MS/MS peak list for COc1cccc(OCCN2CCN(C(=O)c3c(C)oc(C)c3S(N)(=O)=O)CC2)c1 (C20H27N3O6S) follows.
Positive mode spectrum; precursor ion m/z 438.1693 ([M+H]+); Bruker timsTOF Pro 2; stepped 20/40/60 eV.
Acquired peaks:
**Dominant (over 30%)** 202.018, 314.117, 438.170
**Intermediate (5 to 30%)** 110.061, 113.108, 137.024, 138.032, 139.040, 237.160, 271.075
**Minor (up to 5%)** 84.081, 97.077, 151.076, 165.997, 184.007, 204.016, 228.034, 316.116, 395.127
